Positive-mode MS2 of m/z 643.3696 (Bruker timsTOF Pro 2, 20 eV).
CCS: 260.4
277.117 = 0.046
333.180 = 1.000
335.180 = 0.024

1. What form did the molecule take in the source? [2M+Na]+
2. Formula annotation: C16H26N2O4
3. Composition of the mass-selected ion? C32H52N4NaO8+
4. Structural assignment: CCC(CC)(C(=O)NCc1cc(C)on1)C(=O)OC(C)(C)C
5. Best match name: tert-butyl 2-ethyl-2-{[(5-methyl-1,2-oxazol-3-yl)methyl]carbamoyl}butanoate
